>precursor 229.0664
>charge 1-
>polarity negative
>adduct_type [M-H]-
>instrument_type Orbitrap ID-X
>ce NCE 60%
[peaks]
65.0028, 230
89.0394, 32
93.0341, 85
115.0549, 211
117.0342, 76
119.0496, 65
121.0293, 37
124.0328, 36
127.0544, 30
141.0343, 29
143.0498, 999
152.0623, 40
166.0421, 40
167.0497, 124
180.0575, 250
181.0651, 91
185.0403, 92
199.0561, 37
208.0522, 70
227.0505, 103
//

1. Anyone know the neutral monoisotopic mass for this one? 230.0743
2. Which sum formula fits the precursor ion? C14H10FO2-
3. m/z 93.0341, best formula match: C6H5O-
4. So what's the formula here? C14H11FO2
5. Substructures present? phenol; benzene ring; aryl fluoride
6. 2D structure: Oc1ccc(C=Cc2cc(O)cc(F)c2)cc1
